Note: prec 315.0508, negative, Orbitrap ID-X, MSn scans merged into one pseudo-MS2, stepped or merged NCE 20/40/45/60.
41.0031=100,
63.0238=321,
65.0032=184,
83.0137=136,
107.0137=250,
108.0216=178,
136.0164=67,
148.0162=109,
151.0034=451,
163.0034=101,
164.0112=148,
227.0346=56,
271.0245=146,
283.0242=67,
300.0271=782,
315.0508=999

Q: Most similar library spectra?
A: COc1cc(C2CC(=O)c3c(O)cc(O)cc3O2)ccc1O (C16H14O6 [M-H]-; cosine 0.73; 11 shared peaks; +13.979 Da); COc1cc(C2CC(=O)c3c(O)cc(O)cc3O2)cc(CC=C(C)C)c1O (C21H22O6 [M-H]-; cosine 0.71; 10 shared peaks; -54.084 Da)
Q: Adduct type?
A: [M-H]-
Q: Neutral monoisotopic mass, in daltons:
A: 316.0583
Q: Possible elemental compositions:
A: C8H13F5O7 (-0.2 ppm), C16H12O7 (-0.7 ppm), C9H12N6O5S (-2.9 ppm); 44 CHNOPSFCl formulas within 5 ppm
Q: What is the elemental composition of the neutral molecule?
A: C16H12O7
Q: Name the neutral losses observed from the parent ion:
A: CH3 (a methyl radical) to 300.0271
Q: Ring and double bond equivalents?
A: 11
Q: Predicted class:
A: Phenylpropanoids and polyketides > Flavonoids
Q: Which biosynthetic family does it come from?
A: Shikimates and Phenylpropanoids / Flavonoids
Q: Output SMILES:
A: COc1ccc(-c2oc3cc(O)cc(O)c3c(=O)c2O)cc1O
Q: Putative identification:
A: Tamarixetin
Q: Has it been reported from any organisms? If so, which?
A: Ginkgo biloba, Chromolaena odorata and others
